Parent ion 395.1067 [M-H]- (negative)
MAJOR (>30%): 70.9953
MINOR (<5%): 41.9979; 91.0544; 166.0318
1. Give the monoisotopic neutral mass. 396.1144
2. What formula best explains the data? C21H20N2O4S
3. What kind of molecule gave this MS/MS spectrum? Carboxylic acids and derivatives / Amino acids, peptides, and analogues
4. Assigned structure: COc1cccc(-c2nc(C)c(C(=O)NC(Cc3ccccc3)C(=O)O)s2)c1
5. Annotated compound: EiM08-12838
6. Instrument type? Orbitrap ID-X
7. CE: NCE 60%
